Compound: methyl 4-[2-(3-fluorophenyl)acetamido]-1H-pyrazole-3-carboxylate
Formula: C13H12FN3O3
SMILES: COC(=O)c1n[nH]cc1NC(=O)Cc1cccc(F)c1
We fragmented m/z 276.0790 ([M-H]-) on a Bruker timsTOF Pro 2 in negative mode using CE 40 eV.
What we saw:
W (≤ 5 %): 146.0415 244.0529 [C12H7FN3O2-] | M (5–30 %): 79.0057 [C4HNO-] | S (> 30 %): 108.0199 [C4H2N3O-]
